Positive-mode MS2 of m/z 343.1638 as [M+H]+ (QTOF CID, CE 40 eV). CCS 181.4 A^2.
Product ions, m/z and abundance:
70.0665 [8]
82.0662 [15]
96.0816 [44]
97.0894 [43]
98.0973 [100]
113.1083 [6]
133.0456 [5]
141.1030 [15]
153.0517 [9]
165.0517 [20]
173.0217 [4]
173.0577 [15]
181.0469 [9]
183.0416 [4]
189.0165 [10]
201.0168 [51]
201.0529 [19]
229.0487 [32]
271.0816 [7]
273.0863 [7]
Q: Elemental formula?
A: C17H21F3N2O2
Q: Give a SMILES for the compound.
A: C=CCOc1ccc(C(F)(F)F)cc1C(=O)NC1CCN(C)CC1
